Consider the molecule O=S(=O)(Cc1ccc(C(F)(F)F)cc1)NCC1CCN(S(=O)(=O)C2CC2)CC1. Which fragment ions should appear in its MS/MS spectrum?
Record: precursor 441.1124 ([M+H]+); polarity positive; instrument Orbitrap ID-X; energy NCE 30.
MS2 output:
strong (>30%): 159.0416 [C8H6F3+] 202.0896 [C9H16NO2S+]
medium (5-30%): 96.0807 [C6H10N+] 138.1276 200.0739 [C9H14NO2S+]
weak (<5%): 217.1001 [C9H17N2O2S+] 377.1495
